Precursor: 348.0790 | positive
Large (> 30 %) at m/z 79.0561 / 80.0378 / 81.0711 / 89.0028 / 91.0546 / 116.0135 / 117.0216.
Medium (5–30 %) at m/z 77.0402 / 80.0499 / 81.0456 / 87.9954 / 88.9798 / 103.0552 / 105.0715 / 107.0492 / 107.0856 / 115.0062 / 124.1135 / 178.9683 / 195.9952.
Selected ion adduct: [M+H]+
What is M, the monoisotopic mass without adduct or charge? 347.0707
Identify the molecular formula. C13H18ClN3O4S
Proposed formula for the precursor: C13H19ClN3O4S+
Can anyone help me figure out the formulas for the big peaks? 117.0216 C4H6ClN2+; 91.0546 C7H7+; 81.0711 C6H9+
Determine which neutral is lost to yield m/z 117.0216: C9H13NO4S
SMILES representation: Cn1ncc(Cl)c1S(=O)(=O)N1C(C(=O)O)CC2CCCCC21
Instrument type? Bruker timsTOF Pro 2
Which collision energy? 60 eV
CCS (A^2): 171.0
